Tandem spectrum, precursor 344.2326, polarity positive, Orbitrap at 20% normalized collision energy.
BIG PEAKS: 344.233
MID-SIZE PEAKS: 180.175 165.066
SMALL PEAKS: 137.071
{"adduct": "[M+H]+", "neutral_mass": "343.2260", "candidate_formulas": "C15H30ClN7 (+0.6 ppm), C20H29N3O2 (-1.9 ppm), C13H26FN9O (+2.6 ppm); 10 CHNOPSFCl formulas within 5 ppm", "formula": "C20H29N3O2", "fragments": "180.175 C12H22N+, 165.066 C8H9N2O2+, 137.071 C7H9N2O+", "smiles": "CN(CC12CC3CC(CC(C3)C1)C2)C(=O)c1cn[nH]c1C1CCOC1"}
